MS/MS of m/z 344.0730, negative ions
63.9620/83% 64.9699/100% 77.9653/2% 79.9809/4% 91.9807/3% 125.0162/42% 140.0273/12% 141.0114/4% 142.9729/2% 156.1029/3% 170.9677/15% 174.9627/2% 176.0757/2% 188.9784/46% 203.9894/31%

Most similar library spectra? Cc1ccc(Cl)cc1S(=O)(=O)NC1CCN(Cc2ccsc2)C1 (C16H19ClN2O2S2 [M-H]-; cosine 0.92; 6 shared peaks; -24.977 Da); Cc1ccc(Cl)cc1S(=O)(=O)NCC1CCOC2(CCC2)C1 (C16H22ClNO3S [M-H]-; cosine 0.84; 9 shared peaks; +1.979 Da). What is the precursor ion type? [M-H]-. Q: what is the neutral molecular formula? C15H20ClNO4S. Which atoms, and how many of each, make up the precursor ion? C15H19ClNO4S-. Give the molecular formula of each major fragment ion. 188.9784 C7H6ClO2S-, 64.9699 HO2S-, 63.9620 O2S-. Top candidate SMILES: Cc1ccc(Cl)cc1S(=O)(=O)N1CCCC(CCC(=O)O)C1. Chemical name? 3-[1-(5-chloro-2-methylbenzenesulfonyl)piperidin-3-yl]propanoic acid. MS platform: Orbitrap ID-X. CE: NCE 60%.
